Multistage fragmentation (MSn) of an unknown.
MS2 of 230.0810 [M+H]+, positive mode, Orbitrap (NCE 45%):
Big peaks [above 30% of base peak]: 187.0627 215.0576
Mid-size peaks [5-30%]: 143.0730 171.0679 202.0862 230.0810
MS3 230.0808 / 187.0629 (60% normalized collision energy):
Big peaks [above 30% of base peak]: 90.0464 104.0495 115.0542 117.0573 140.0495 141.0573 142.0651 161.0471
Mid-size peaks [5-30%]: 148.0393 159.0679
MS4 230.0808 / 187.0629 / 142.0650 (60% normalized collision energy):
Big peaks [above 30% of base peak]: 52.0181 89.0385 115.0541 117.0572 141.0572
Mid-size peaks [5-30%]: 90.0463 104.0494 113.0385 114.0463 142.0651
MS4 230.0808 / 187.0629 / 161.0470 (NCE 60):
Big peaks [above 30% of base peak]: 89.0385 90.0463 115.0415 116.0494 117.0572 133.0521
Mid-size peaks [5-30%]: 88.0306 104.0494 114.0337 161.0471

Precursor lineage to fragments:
C13H12NO3+, minus C2H3O gives C11H9NO2+, minus CHO2 gives C10H8N+
C13H12NO3+, minus C2H3O gives C11H9NO2+, minus C2H2 gives C9H7NO2+
Formula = C13H11NO3
Smiles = c1ncc(-c2ccc(OC)cc2)cc1C(=O)O
